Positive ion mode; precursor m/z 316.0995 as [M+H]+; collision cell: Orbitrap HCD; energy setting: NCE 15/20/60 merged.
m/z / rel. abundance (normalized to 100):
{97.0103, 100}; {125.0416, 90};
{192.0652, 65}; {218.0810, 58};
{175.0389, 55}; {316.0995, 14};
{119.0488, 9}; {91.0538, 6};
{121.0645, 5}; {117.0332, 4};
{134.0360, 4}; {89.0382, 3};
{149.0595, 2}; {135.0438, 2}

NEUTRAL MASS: 315.0929
FRAGMENTS: 218.0810 C12H12NO3+; 192.0652 C10H10NO3+; 175.0389 C10H7O3+; 125.0416 C7H9S+; 121.0645 C8H9O+; 119.0488 C8H7O+; 97.0103 C5H5S+; 91.0538 C7H7+
FORMULA: C17H17NO3S
RDBE: 10
SMILES: COc1cccc2cc(C(=O)NC(C)Cc3cccs3)oc12
